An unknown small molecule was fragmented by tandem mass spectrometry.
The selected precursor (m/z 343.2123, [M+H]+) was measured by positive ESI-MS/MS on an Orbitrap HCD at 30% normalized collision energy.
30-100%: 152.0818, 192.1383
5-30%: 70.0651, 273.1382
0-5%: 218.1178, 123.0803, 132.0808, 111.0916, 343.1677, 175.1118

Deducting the [M+H]+ adduct from the precursor gives 343.2123 - 1.0073 = 342.2050 Da.
Mass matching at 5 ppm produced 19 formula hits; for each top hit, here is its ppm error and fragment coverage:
C19H26N4O2 -1.6 ppm, 95%
C12H23FN10O +2.9 ppm, 93%
C16H27FN4O3 -5.0 ppm, 93%
Peak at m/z 218.1178: consistent with C13H16NO2+ from C19H26N4O2, impossible for C12H23FN10O.
C19H26N4O2 explains the most fragment signal, so it is taken as the formula (-1.6 ppm, 9 rings plus double bonds).
Reading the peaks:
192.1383 C12H18NO+, loss of C7H9N3O
152.0818 C7H10N3O+, loss of C12H17NO
70.0651 C4H8N+, loss of C15H19N3O2; pyrrolinium (proline/pyrrolidine immonium)
Annotation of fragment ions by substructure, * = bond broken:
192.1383 *N1CCCC1Cc1cccc(OC)c1
152.0818 *C(=O)Nc1cc(CC)nn1C
70.0651 *C1CCCN1*
Spectrum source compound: CCc1cc(NC(=O)N2CCCC2Cc2cccc(OC)c2)n(C)n1, C19H26N4O2.
